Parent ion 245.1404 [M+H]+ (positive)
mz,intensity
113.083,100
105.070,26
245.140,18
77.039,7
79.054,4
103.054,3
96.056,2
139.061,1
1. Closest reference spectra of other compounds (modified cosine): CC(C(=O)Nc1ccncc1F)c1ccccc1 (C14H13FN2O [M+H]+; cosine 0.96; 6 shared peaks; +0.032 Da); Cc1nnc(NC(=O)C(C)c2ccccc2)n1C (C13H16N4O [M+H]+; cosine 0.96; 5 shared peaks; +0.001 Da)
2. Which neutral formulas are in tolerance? C13H16N4O (+2.9 ppm), C13H24S2 (+4.8 ppm), C12H20O5 (+8.4 ppm); 9 CHNOPSFCl formulas within 10 ppm
3. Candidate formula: C13H16N4O
4. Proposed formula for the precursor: C13H17N4O+
5. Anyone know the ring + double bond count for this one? 8
6. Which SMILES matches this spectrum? Cc1ccccc1CC(=O)Nc1nnc(C)n1C
7. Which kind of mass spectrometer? Bruker timsTOF Pro 2
8. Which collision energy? stepped 20/40/60 eV
9. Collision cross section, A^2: 153.3
